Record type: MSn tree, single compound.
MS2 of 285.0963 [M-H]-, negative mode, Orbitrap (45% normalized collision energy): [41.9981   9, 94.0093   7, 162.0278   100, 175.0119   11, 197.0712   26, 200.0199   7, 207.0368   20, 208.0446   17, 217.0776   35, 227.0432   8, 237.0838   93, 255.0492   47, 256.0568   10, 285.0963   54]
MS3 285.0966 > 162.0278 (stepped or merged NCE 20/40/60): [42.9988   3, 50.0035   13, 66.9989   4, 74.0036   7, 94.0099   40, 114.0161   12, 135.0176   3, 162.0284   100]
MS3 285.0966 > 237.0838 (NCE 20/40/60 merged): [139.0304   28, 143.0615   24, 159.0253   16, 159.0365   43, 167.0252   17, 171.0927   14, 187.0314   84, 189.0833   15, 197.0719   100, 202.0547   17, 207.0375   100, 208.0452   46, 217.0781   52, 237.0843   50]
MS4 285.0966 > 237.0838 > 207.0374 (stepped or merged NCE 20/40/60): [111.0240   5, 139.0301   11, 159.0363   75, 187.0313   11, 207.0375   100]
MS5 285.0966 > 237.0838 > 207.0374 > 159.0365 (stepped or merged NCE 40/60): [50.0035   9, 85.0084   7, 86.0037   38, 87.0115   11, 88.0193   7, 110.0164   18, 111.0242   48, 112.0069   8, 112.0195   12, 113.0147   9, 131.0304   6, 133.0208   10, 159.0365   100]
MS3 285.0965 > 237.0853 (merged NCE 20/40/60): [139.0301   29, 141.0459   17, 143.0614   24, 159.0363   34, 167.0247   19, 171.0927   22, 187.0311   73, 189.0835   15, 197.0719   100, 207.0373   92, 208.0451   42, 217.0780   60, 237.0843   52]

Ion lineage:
C12H12F3N4O- -(C7H9NO)-> C5H3F3N3-
C12H12F3N4O- -(FHN2)-> C12H11F2N2O- -(C2H6)-> C10H5F2N2O-
Based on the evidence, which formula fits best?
C12H13F3N4O
Output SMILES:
CCC(C)C1=NN(c2ccc(C(F)(F)F)nn2)C(=O)C1
